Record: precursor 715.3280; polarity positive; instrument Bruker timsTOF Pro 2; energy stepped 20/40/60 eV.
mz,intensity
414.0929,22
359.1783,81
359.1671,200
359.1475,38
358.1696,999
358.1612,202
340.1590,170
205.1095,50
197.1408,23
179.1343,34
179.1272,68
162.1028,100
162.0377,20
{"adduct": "[2M+H]+", "neutral_mass": "357.1601", "formula": "C18H20FN5O2", "groups": "amide; alcohol; benzene ring; indole; aryl fluoride", "smiles": "Cn1cnnc1C1CC(O)C(CNC(=O)c2cc3c(F)cccc3[nH]2)C1"}
